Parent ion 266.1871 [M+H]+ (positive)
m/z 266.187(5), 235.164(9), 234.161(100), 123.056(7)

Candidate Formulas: C14H23N3O2 (+3.0 ppm), C9H24ClN7 (+6.2 ppm), C7H20FN9O (+8.8 ppm); 8 CHNOPSFCl formulas within 10 ppm
Formula: C14H23N3O2
Precursor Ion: C14H24N3O2+
Fragments: 234.161 C13H20N3O+, 123.056 C6H7N2O+
Rdbe: 5
Smiles: C1CCCCN(C(=O)c2cn(C)nc2COC)CC1
Instrument: Bruker timsTOF Pro 2
Collision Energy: 20 eV
Ccs: 160.5
